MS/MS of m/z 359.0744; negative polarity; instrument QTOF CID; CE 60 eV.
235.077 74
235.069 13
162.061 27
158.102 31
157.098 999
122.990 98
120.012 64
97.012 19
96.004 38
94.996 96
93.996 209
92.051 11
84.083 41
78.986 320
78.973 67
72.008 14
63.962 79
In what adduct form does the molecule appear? [M-H]-. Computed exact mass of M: 360.0814. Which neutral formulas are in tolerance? C14H20N2O5S2 (+0.9 ppm), C20H10F2N4O (-1.6 ppm), C15H21O6PS (+5.6 ppm), C11H17Cl2F3N6 (-7.5 ppm), C12H15Cl2FN8 (+10.0 ppm); 132 CHNOPSFCl formulas within 10 ppm. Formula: C14H20N2O5S2. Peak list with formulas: 157.098 C7H13N2O2-, 122.990 C6H3OS-, 93.996 CH4NO2S-, 78.986 CH3O2S-, 63.962 O2S-. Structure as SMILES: CS(=O)(=O)N1CCC(N(CC(=O)O)C(=O)Cc2cccs2)CC1.
